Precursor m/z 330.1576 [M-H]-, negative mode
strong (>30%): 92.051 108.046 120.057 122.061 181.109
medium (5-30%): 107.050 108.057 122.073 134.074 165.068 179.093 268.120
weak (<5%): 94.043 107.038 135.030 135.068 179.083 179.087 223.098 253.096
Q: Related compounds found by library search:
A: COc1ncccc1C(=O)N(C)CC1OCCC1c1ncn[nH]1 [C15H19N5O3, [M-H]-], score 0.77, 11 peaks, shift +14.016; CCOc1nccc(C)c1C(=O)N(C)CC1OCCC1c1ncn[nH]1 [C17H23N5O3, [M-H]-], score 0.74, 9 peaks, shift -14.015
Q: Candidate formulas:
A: C16H21N5O3 (+1.3 ppm), C11H21F4N5O2 (+5.3 ppm), C9H26N5O6P (+8.5 ppm); 35 CHNOPSFCl formulas within 10 ppm
Q: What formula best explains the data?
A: C16H21N5O3
Q: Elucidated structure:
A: COc1nc(C)ccc1C(=O)N(C)CC1OCCC1c1ncn[nH]1
Q: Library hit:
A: 2-methoxy-N,6-dimethyl-N-{[(2S,3S)-3-(1H-1,2,4-triazol-5-yl)oxolan-2-yl]methyl}pyridine-3-carboxamide
Q: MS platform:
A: Bruker timsTOF Pro 2
Q: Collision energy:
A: 40 eV
Q: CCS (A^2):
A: 176.4
